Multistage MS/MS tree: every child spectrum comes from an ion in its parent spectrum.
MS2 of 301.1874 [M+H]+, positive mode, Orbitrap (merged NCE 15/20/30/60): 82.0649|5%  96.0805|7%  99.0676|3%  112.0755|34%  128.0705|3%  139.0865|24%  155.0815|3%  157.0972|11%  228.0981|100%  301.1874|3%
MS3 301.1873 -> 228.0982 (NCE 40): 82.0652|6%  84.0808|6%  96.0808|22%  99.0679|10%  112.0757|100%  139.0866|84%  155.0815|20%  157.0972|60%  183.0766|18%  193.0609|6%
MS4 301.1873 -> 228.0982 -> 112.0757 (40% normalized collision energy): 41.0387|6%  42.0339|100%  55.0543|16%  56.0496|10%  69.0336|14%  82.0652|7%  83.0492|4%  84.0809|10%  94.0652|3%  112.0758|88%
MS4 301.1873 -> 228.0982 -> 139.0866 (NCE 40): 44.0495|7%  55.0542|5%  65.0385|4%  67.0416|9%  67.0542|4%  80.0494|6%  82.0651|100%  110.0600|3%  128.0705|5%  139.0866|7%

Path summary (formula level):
C13H25N4O4+ -(C4H11N)-> C9H14N3O4+ -(C3H4N2O3)-> C6H10NO+
C13H25N4O4+ -(C4H11N)-> C9H14N3O4+ -(C2H3NO3)-> C7H11N2O+
formula: C13H24N4O4
smiles: CCCCNC(=O)NC(=O)CN1CCCC(O)(C(N)=O)C1
name: 1-{2-[(butylcarbamoyl)amino]-2-oxoethyl}-3-hydroxypiperidine-3-carboxamide
